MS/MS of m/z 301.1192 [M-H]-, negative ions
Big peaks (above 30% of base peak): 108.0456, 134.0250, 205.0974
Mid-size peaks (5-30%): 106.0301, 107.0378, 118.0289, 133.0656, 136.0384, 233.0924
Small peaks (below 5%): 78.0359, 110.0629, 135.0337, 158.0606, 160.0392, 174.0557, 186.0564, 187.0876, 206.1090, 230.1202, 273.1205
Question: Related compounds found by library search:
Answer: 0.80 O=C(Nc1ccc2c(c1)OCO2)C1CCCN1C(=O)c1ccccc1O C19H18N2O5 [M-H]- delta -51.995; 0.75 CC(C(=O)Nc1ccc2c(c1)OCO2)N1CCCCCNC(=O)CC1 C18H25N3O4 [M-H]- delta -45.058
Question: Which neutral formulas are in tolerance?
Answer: C16H18N2O4 (-0.6 ppm), C15H21F2O2P (+5.8 ppm), C14H15FN6O (-8.8 ppm); 41 CHNOPSFCl formulas within 10 ppm
Question: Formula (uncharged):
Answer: C16H18N2O4
Question: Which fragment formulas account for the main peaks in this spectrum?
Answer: 233.0924 C12H13N2O3-, 205.0974 C11H13N2O2-, 136.0384 C7H6NO2-, 134.0250 C7H4NO2-, 118.0289 C7H4NO-, 108.0456 C6H6NO-, 107.0378 C6H5NO-, 106.0301 C6H4NO-
Question: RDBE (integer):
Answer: 9
Question: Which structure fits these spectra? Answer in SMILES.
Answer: O=C(Nc1ccc2c(c1)OCO2)C1CCCN1C(=O)C1CC1
Question: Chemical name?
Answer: N-(1,3-dioxaindan-5-yl)-1-cyclopropanecarbonylpyrrolidine-2-carboxamide
Question: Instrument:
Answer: Bruker timsTOF Pro 2
Question: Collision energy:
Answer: 40 eV
Question: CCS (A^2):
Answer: 175.1
